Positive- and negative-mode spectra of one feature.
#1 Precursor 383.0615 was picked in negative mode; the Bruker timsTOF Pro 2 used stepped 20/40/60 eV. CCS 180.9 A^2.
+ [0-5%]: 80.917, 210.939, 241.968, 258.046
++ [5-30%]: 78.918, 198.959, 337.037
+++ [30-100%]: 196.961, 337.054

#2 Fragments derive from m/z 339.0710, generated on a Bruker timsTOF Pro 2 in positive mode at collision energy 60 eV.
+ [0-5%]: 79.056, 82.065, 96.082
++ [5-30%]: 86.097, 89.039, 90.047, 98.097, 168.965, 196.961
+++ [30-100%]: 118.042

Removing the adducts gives 338.0633 from 383.0615 as [M+HCOO]-, 338.0637 from 339.0710 as [M+H]+.
FORMULA: C15H19BrN2O2
FRAGMENTS: from the [M+H]+ precursor, 196.961 C8H6BrO+; 168.965 C7H6Br+; 118.042 C8H6O+; 98.097 C6H12N+; 86.097 C5H12N+
SMILES: CC1(C)NCCC1NC(=O)C1COc2ccc(Br)cc21
